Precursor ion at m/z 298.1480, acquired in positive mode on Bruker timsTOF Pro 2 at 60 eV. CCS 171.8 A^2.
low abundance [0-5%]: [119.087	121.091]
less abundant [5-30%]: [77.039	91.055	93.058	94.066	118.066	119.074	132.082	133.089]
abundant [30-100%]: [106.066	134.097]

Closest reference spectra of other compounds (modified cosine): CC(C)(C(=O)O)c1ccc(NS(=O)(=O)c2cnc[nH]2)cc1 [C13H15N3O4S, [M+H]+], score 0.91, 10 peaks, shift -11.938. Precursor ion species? [M+H]+. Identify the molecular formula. C15H23NO3S. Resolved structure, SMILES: CC(C)(C)c1ccc(NS(=O)(=O)CC2CCCO2)cc1.
